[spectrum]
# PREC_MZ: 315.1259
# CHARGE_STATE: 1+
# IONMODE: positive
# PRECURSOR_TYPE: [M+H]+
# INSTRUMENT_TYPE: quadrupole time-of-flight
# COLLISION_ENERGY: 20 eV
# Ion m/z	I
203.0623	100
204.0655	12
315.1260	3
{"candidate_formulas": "C9H15FN10S (+0.1 ppm), C16H15FN4O2 (+2.3 ppm), C16H18N4OS (-4.8 ppm), C11H18N6O3S (+8.0 ppm); 45 CHNOPSFCl formulas within 10 ppm", "formula": "C16H15FN4O2", "rdbe": "11", "smiles": "Cc1cnc(CNC(=O)c2cnn(-c3ccc(F)cc3)c2C)o1", "name": "1-(4-fluorophenyl)-5-methyl-N-[(5-methyl-1,3-oxazol-2-yl)methyl]-1H-pyrazole-4-carboxamide"}
